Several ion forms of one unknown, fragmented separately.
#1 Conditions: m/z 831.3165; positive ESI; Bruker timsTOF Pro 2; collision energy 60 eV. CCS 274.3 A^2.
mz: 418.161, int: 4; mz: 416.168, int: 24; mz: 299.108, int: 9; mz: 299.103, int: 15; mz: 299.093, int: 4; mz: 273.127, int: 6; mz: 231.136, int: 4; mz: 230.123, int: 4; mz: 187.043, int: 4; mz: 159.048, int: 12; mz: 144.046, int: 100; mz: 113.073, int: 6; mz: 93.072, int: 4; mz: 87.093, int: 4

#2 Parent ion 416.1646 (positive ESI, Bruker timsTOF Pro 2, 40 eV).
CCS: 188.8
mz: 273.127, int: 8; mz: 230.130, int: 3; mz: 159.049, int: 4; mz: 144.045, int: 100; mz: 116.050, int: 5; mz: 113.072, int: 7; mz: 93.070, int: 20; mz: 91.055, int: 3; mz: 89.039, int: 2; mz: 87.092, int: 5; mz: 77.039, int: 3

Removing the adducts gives 415.1546 from 831.3165 as [2M+H]+; 415.1573 from 416.1646 as [M+H]+.
Q: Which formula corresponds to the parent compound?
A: C21H25N3O4S
Q: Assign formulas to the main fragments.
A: from the [M+H]+ precursor, 144.045 C9H6NO+, 116.050 C8H6N+, 113.072 C5H9N2O+, 93.070 C7H9+, 87.092 C4H11N2+
Q: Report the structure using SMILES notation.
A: c1c(C(=O)N2CCN(C(=O)C3CC34CCS(=O)(=O)CC4)CC2)[nH]c2ccccc12
